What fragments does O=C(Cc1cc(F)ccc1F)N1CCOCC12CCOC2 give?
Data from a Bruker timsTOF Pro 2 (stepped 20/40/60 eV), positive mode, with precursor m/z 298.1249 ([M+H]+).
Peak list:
83.0497 6 C5H7O+
96.0813 3 C6H10N+
101.0203 3
107.0297 3
114.0917 3 C6H12NO+
116.0709 3 C5H10NO2+
126.0917 5 C7H12NO+
127.0358 67 C7H5F2+
144.1023 13 C7H14NO2+
198.0731 2 C10H10F2NO+
298.1256 100 C15H18F2NO3+
Collision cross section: 160.9
